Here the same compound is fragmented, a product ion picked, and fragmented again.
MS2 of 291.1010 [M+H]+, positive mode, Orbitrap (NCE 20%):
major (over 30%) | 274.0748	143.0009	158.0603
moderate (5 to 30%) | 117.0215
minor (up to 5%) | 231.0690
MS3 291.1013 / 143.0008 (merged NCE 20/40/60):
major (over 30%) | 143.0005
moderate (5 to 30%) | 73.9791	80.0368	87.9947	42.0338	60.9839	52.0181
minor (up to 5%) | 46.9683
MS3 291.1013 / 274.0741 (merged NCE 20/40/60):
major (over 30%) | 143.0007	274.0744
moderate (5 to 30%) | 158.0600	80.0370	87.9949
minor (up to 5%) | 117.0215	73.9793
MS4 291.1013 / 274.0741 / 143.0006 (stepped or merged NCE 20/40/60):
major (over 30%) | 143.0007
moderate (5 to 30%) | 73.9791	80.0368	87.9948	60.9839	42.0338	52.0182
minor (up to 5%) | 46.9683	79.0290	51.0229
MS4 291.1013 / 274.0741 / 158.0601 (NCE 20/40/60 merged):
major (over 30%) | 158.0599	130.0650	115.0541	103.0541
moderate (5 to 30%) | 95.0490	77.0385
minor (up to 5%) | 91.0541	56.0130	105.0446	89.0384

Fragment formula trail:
C14H16ClN4O+, minus C9H12N2 gives C5H4ClN2O+
C14H16ClN4O+, minus H3N gives C14H13ClN3O+, minus C9H9N gives C5H4ClN2O+
C14H16ClN4O+, minus H3N gives C14H13ClN3O+, minus C4H5ClN2 gives C10H8NO+
{"formula": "C14H15ClN4O", "smiles": "Cn1ncc(Cl)c1C(=O)NC1Cc2ccccc2C1N"}
